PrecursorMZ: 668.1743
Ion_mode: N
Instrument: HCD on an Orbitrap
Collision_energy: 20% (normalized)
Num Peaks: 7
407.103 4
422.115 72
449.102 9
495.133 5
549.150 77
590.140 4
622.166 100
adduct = [M+HCOO]-
formula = C29H27F2N7O5S
groups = methoxy, tertiary amine, urea, benzene ring, thiophene, pyrimidine, aryl fluoride
smiles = CONC(=O)Nc1ccc(-c2sc3c(c2CN(C)C)c(=O)n(-c2ccc(OC)nn2)c(=O)n3Cc2c(F)cccc2F)cc1
name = Relugolix
